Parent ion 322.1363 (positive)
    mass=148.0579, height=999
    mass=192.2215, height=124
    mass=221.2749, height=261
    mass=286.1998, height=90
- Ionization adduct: [M+H]+
- Calc. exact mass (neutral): 321.1289
- Write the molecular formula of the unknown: C16H17F2N3O2
- Best-matching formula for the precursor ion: C16H18F2N3O2+
- Assign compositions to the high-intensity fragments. 148.0579 C6H8F2NO+
- Key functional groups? amide, benzene ring, pyrimidine
- Assigned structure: Cc1nc2cc(C(=O)N(CC(F)F)C3CCC3)ccc2c(=O)[nH]1
- Instrument: Bruker timsTOF Pro 2
- Which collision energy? 60 eV
- Collision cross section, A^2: 196.7
